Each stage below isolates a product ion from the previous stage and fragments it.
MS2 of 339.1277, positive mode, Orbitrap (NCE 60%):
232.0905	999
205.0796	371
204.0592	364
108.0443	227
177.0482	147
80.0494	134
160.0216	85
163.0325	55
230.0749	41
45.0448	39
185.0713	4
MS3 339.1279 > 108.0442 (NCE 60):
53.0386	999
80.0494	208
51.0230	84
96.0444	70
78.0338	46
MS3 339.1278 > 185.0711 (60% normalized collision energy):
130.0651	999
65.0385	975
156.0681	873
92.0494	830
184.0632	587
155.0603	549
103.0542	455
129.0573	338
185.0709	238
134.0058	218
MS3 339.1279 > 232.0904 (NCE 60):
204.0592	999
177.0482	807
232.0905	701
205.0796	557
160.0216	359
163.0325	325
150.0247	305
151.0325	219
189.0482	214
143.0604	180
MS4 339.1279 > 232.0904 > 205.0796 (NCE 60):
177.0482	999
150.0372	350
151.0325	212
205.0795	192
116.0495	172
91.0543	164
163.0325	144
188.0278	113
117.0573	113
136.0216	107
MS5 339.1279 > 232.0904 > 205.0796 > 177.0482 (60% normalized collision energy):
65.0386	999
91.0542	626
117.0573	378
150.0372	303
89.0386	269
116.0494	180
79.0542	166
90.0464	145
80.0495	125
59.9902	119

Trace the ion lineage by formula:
C18H19N4OS+ -(C12H13N3S)-> C6H6NO+
C18H19N4OS+ -(C6H5NO)-> C12H14N3S+ -(CHN)-> C11H13N2S+ -(C2H4)-> C9H9N2S+
Which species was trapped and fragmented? [M+H]+
Elemental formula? C18H18N4OS
Report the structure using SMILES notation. c1cnc2c(c1)CN(c1ncnc3sc4c(c13)CCCC4)CCO2
